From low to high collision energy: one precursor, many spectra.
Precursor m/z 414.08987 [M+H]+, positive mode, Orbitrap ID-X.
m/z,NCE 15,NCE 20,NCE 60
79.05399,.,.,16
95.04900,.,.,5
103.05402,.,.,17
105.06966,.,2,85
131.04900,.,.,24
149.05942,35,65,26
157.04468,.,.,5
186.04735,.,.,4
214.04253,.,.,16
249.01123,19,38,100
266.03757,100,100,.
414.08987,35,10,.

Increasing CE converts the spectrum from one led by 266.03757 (C13H10ClFNO2+) to one led by 249.01123 (C13H7ClFO2+).
fragments: 266.03757 C13H10ClFNO2+; 249.01123 C13H7ClFO2+; 149.05942 C9H9O2+; 131.04900 C9H7O+; 105.06966 C8H9+; 103.05402 C8H7+; 79.05399 C6H7+
formula: C22H17ClFNO4
class: Benzenoids > Benzene and substituted derivatives > Benzoic acids and derivatives
smiles: CC(NC(=O)c1cc(Cl)ccc1Oc1ccc(F)cc1)c1ccc(C(=O)O)cc1
